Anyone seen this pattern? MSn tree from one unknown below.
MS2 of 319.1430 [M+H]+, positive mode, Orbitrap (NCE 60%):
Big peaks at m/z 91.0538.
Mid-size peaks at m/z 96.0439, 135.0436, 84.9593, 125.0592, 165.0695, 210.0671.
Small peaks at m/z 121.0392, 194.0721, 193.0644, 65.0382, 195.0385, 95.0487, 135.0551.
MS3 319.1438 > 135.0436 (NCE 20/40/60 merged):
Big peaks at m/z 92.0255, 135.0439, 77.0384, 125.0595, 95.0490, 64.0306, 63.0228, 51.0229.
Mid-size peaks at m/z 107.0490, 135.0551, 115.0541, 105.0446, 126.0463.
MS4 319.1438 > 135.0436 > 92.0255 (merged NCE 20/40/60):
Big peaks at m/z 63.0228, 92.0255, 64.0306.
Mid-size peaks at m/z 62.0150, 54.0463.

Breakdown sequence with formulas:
C20H19N2O2+ -(C12H12N2)-> C8H7O2+ -(C2H3O)-> C6H4O+
Q: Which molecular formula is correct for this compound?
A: C20H18N2O2
Q: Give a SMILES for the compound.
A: COc1cccc(C(=O)N(Cc2ccccc2)c2ccccn2)c1
